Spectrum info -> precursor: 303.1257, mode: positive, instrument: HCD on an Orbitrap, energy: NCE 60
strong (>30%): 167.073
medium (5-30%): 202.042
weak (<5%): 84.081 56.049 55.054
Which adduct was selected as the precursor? [M+H]+. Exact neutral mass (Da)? 302.1186. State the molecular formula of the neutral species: C17H19ClN2O. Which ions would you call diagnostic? 84.081 = tetrahydropyridinium (piperidine type). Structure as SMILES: C(OC1CCNCC1)(c1ccc(Cl)cc1)c1ccccn1.
